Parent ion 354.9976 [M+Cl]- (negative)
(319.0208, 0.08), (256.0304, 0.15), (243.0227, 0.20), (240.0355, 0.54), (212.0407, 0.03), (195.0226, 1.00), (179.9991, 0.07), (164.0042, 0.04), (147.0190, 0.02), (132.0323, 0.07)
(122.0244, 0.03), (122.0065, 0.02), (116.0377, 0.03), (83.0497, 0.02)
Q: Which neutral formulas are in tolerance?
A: C19H6F2O3 (-0.9 ppm), C14H12N2O3S2 (-2.3 ppm), C8H17ClN2O5S2 (+4.6 ppm); 47 CHNOPSFCl formulas within 5 ppm
Q: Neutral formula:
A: C14H12N2O3S2
Q: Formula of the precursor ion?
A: C14H12ClN2O3S2-
Q: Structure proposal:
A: CS(=O)(=O)c1ccc(Nc2nc(-c3ccoc3)cs2)cc1
Q: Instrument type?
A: Orbitrap ID-X
Q: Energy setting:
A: NCE 60%
